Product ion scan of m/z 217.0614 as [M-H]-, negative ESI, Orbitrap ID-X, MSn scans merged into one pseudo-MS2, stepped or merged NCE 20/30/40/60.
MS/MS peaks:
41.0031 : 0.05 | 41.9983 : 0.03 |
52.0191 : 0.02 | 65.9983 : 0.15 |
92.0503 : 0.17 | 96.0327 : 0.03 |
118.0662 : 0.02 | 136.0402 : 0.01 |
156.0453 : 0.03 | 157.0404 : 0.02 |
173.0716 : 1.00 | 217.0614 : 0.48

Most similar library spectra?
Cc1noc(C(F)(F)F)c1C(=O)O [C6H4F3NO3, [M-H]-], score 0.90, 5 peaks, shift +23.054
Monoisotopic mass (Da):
218.0691
Suggest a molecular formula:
C11H10N2O3
Product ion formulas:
173.0716 C10H9N2O-, 92.0503 C6H6N-, 65.9983 C3NO-, 41.9983 CNO-, 41.0031 C2HO-
Putative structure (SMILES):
CC1=NN(c2ccc(C(=O)O)cc2)C(=O)C1
